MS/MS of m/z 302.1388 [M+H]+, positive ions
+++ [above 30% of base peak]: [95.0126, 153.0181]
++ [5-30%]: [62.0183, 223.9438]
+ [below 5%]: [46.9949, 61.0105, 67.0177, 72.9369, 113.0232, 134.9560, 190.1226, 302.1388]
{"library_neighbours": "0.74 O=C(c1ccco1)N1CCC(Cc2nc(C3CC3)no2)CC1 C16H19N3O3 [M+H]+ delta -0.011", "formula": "C17H19NO4", "smiles": "CCc1cccc(CC)c1NC(=O)COC(=O)c1ccco1", "name": "2-(2,6-diethylanilino)-2-oxoethyl 2-furoate", "instrument": "Orbitrap ID-X, MSn scans merged into one pseudo-MS2", "collision_energy": "NCE 15/20/40/60 merged"}
